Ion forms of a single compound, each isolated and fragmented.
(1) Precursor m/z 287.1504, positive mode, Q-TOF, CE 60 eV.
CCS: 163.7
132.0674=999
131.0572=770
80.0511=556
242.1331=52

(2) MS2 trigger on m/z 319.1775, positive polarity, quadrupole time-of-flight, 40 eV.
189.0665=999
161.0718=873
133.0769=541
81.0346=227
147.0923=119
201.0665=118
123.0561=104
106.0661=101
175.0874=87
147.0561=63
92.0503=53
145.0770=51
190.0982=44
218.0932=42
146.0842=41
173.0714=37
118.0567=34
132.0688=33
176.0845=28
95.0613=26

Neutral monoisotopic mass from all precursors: 318.1693 from 287.1504 as [M+H-CH3OH]+, 318.1702 from 319.1775 as [M+H]+.
Top-ranked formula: C16H22N4O3. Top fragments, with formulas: from the [M+H]+ precursor, 189.0665 C10H9N2O2+, 161.0718 C9H9N2O+, 147.0923 C9H11N2+, 133.0769 C8H9N2+, 81.0346 C5H5O+. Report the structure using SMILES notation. COC1CCN(Cc2cn(C)nc2C(=O)NCc2ccoc2)C1.
